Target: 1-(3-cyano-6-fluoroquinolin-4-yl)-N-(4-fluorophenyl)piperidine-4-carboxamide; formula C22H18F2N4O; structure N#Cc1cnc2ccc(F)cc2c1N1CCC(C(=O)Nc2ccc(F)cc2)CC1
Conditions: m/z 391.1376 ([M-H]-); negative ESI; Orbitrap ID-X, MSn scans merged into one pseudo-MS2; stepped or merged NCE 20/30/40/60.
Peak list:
{65.0145 (36); 115.0304 (32); 135.0366 (68); 139.0303 (66); 159.0364 (130); 166.0411 (134); 186.0471 (1000); 391.1370 (70)}
